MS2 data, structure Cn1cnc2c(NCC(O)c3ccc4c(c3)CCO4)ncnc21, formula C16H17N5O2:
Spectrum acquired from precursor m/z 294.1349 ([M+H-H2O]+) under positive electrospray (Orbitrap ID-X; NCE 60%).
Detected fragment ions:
> 30 % at m/z 91.0539 [C7H7+], 115.0539 [C9H7+], 117.0695 [C9H9+], 145.0644 [C10H9O+], 150.0772 [C6H8N5+], 161.0832, 265.1085 [C15H13N4O+].
5–30 % at m/z 133.0506 [C6H5N4+].
